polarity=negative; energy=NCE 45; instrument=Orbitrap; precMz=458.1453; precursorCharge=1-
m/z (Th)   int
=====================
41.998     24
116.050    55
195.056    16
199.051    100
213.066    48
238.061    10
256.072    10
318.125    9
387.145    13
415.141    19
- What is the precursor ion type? [M-H]-
- Deduce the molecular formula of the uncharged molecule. C24H21N5O5
- Which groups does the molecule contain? amide, imide, urea, benzene ring, indole
- Structure, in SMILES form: CC1(c2cccc(CNC(=O)CN3C(=O)Cn4c(cc5ccccc54)C3=O)c2)NC(=O)NC1=O
